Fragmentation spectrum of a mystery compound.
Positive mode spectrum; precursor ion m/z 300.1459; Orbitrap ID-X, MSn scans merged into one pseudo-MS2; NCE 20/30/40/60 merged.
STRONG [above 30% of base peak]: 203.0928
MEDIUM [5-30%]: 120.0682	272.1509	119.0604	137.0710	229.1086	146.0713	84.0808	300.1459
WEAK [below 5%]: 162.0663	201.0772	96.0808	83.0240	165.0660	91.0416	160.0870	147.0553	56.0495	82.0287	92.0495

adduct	[M+H]+
neutral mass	299.1382
formula	C15H17N5O2
groups	lactam; pyridine; piperazine
smiles	Cc1noc(-c2ccc(N3CCN(C4CC4)C(=O)C3)nc2)n1
